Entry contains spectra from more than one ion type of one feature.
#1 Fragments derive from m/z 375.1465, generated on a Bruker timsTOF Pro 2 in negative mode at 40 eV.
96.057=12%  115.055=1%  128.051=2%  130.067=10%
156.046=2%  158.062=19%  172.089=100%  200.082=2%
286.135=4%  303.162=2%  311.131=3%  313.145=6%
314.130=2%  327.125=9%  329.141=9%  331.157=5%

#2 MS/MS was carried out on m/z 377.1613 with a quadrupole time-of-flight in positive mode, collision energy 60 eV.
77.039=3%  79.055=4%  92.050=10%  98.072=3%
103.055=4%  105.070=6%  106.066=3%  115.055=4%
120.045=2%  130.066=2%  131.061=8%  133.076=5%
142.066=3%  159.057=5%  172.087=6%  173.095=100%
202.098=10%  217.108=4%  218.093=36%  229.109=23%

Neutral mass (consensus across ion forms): 376.1538 from 375.1465 as [M-H]-, 376.1540 from 377.1613 as [M+H]+
Formula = C21H20N4O3
Fragments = from the [M+H]+ precursor, 229.109 C12H13N4O+; 202.098 C11H12N3O+; 172.087 C10H10N3+; 105.070 C8H9+; 92.050 C6H6N+
Smiles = n1c(C)nc(C)n1-c1ccc(C(=O)N2Cc3ccccc3CC2C(=O)O)cc1
